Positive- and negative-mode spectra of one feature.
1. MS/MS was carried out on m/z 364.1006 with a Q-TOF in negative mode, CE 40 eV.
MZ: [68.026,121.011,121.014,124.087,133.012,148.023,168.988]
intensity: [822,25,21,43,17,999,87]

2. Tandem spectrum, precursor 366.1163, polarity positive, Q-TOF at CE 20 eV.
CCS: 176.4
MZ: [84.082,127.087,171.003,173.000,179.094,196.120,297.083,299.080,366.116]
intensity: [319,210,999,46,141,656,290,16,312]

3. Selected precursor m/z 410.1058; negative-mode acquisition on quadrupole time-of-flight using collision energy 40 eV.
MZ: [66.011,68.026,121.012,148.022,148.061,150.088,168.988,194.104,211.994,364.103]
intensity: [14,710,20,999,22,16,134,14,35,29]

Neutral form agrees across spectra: 365.1079 from 364.1006 as [M-H]-, 365.1090 from 366.1163 as [M+H]+, 365.1076 from 410.1058 as [M+HCOO]-.
Question: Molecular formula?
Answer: C16H20ClN5OS
Question: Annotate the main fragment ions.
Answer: from the [M+H]+ precursor, 297.083 C14H18ClN2OS+; 196.120 C8H14N5O+; 171.003 C8H8ClS+; 127.087 C6H11N2O+; 84.082 C5H10N+
Question: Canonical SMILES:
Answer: O=C(NC1CCCc2sc(Cl)cc21)N1CCCC(n2cncn2)C1
Question: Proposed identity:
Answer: N-(2-chloro-4,5,6,7-tetrahydro-1-benzothiophen-4-yl)-3-(1H-1,2,4-triazol-1-yl)piperidine-1-carboxamide
